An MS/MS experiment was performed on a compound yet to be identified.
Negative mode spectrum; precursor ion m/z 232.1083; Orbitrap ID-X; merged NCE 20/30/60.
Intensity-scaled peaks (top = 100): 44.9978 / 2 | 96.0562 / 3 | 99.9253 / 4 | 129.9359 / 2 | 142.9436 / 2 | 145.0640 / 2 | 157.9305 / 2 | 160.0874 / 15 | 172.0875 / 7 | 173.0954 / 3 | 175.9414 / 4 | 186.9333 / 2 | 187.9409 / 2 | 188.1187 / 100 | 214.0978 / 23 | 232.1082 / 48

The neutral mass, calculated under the [M-H]- assumption, is 232.1083 + 1.0073 = 233.1156 Da.
Of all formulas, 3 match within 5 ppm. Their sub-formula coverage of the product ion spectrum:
C7H16ClN7 0.0 ppm, 2%
C7H15F4N3O +1.9 ppm, 6%
C12H15N3O2 -3.6 ppm, 90%
m/z 188.1187: C11H14N3- (C12H15N3O2); unassigned (C7H15F4N3O).
Chosen: C12H15N3O2. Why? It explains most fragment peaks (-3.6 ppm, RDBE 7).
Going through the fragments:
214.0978 C12H12N3O-, loss of water (H2O)
188.1187 C11H14N3-, loss of carbon dioxide (CO2)
172.0875 C10H10N3-, loss of acetic acid (C2H4O2)
160.0874 C9H10N3-, loss of C3H4O2
Assign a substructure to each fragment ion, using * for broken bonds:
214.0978 *C(=O)CCc1c(C)nc2cc(C)nn2c1C
188.1187 *CCc1c(C)nc2cc(C)nn2c1C
172.0875 *Cc1c(C)nc2cc(C)nn2c1C
160.0874 *c1c(C)nc2cc(C)nn2c1C
Confirmed: Cc1cc2nc(C)c(CCC(=O)O)c(C)n2n1 (C12H15N3O2).
A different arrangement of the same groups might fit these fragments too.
